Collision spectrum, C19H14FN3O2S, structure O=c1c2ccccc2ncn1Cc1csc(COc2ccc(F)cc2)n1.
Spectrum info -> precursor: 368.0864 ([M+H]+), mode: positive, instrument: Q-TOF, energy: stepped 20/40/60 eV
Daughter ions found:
Strong, > 30 % at m/z 110.007	111.015	222.039 [C11H9FNOS+]	257.062	368.087 [C19H15FN3O2S+].
Medium, 5–30 % at m/z 95.030 [C6H4F+]	97.046 [C6H6F+]	125.041 [C7H6FO+]	163.056	188.051	189.059	194.044 [C10H9FNS+]	256.054 [C13H10N3OS+].
Weak, ≤ 5 % at m/z 84.003	149.041	161.064	174.038	178.067	202.033.
